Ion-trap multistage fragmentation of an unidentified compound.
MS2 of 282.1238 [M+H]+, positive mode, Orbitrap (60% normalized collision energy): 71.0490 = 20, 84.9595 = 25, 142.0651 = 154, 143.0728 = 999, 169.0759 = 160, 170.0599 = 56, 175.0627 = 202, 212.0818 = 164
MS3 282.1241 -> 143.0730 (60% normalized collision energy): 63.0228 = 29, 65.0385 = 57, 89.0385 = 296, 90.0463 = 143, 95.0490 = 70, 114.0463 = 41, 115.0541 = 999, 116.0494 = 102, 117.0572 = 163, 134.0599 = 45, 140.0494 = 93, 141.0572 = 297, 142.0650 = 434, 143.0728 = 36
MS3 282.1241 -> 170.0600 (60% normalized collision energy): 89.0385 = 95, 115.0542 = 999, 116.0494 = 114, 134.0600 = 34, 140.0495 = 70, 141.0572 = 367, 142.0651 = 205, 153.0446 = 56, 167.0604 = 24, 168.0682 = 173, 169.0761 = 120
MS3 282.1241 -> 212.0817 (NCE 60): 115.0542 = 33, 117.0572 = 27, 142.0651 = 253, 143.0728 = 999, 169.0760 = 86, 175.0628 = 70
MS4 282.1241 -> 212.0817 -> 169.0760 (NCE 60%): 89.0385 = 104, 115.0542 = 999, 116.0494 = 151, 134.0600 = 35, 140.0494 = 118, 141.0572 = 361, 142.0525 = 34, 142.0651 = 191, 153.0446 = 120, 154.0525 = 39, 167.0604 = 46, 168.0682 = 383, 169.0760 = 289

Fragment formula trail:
C16H16N3O2+ -(C6H7N2O2)-> C10H9N+
C16H16N3O2+ -(C4H6O)-> C12H10N3O+ -(CHNO)-> C11H9N2+
Neutral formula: C16H15N3O2
Best-matching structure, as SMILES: Cc1ccnc2ccc(-c3nc(C4CCCO4)no3)cc12
